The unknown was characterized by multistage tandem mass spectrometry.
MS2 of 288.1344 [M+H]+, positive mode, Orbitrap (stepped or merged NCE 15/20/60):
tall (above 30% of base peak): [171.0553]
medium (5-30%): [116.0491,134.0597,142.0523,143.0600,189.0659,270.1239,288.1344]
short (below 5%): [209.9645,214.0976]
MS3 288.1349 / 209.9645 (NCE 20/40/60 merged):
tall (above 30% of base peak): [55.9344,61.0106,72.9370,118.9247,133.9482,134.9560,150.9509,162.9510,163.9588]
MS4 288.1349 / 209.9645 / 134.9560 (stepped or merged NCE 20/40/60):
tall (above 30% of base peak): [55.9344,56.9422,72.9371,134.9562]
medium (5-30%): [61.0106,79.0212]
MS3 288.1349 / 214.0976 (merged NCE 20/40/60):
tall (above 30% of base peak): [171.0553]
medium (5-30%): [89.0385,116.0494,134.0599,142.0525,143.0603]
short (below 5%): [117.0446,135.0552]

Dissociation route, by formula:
C15H18N3O3+, minus C3H6O2 gives C12H12N3O+
Formula	C15H17N3O3
Name	2-methyl-3-{[4-(1H-pyrazol-1-yl)phenyl]formamido}butanoic acid
Smiles	CC(NC(=O)c1ccc(-n2cccn2)cc1)C(C)C(=O)O
